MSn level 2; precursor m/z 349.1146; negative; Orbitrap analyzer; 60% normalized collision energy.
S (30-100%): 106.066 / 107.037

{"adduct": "[M+Cl]-", "neutral_mass": "314.1453", "candidate_formulas": "C18H22N2OS (-0.3 ppm), C12H21F3N2O4 (-0.5 ppm), C16H24FO3P (+1.6 ppm), C10H26N4O3S2 (+1.8 ppm), C12H25Cl2FN4 (+3.7 ppm); 18 CHNOPSFCl formulas within 5 ppm", "formula": "C18H22N2OS", "fragments": "106.066 C7H8N-", "smiles": "CCCCOc1ccc(NC(=S)Nc2ccc(C)cc2)cc1"}
